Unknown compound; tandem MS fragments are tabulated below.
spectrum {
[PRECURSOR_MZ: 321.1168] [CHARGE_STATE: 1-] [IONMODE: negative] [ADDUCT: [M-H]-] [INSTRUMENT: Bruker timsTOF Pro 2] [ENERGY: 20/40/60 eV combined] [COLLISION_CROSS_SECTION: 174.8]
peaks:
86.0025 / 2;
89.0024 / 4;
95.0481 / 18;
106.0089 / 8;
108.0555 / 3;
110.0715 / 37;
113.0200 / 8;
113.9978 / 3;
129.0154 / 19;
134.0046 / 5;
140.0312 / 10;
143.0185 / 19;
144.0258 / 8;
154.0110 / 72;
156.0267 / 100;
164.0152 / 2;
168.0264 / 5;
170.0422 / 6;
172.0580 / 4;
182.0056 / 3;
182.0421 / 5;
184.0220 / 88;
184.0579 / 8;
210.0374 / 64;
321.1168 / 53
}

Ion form [M-H]-; neutral M computed as 321.1168 + 1.0073 = 322.1241.
Accurate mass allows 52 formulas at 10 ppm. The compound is C15H16F2N4O2 (-0.2 ppm, 9 rings plus double bonds).
Formulas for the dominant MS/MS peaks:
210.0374 C10H6F2NO2-, loss of C5H9N3
184.0579 C9H8F2NO-, loss of C6H7N3O
184.0220 C8H4F2NO2-, loss of C7H11N3
156.0267 C7H4F2NO-, loss of C8H11N3O
154.0110 C7H2F2NO-, loss of C8H13N3O
144.0258 C9H3FN-, loss of C6H12FN3O2
140.0312 C7H4F2N-, loss of C8H11N3O2
129.0154 C6H3F2O-, loss of C9H12N4O
110.0715 C5H8N3-, loss of C10H7F2NO2
Substructure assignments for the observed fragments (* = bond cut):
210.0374 *C(=O)CN1CCOc2cc(F)c(F)cc21
184.0579 *CN1CCOc2cc(F)c(F)cc21
129.0154 *Oc1cc(F)c(F)cc1*
110.0715 *Nc1cc(C)nn1C
Solution: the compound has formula C15H16F2N4O2 and SMILES Cc1cc(NC(=O)CN2CCOc3cc(F)c(F)cc32)n(C)n1.
